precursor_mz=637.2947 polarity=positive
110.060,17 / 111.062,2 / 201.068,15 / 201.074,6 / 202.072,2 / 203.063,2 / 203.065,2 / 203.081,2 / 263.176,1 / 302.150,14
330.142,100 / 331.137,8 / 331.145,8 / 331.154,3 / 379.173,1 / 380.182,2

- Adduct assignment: [2M+Na]+
- Predicted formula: C15H21N3O4
- Interpreted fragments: 330.142 C15H21N3NaO4+; 110.060 C6H8NO+
- Which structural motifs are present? amide; lactam; alcohol; methoxy; pyridine
- Canonical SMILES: C1CCN(CC(=O)N(C)c2ccc(OC)nc2)C(=O)C(O)C1
- Molecule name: 2-(3-hydroxy-2-oxoazepan-1-yl)-N-(6-methoxypyridin-3-yl)-N-methylacetamide
- Instrument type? Bruker timsTOF Pro 2
- CE: 60 eV
- CCS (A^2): 256.9
